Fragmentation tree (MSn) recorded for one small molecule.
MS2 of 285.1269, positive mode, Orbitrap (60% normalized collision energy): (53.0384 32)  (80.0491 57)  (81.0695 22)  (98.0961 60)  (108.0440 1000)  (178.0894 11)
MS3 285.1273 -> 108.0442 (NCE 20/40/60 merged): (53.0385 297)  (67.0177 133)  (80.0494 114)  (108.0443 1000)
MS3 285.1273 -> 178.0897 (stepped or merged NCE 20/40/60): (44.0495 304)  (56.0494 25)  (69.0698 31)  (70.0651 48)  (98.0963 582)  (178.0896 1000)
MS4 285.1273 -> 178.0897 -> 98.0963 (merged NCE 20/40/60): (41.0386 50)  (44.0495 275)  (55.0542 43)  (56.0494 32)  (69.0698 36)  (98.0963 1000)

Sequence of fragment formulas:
C13H21N2O3S+ -(C7H15NO2S)-> C6H6NO+
C13H21N2O3S+ -(C6H5NO)-> C7H16NO2S+ -(CH4O2S)-> C6H12N+
1. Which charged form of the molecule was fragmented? [M+H]+
2. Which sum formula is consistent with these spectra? C13H20N2O3S
3. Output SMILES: Cc1[nH]ccc1C(=O)N1CCCC(S(C)(=O)=O)CC1
